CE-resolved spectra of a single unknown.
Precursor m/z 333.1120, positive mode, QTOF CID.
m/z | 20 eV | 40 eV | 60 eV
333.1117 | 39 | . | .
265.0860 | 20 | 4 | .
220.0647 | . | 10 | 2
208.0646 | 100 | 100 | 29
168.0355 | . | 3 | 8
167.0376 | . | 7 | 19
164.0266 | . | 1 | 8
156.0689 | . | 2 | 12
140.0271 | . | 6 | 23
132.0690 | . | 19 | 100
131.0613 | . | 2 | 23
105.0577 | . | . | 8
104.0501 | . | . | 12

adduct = [M+H]+
formula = C16H17ClN4O2
smiles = Cc1cc(NC(=O)CNC(=O)C2CC2)n(-c2cccc(Cl)c2)n1
